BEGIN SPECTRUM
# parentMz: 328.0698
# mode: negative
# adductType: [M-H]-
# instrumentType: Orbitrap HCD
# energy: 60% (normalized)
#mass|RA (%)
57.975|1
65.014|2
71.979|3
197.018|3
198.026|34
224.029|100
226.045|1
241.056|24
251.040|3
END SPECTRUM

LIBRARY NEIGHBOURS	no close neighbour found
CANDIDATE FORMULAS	C11H12FN5O6 (-0.3 ppm), C9H14F3N5O3S (+0.4 ppm), C15H15N5S2 (+0.6 ppm), C14H20ClN3S2 (-5.0 ppm); 34 CHNOPSFCl formulas within 5 ppm
FORMULA	C15H15N5S2
SMILES	CCNC(=S)NNc1ncnc2scc(-c3ccccc3)c12
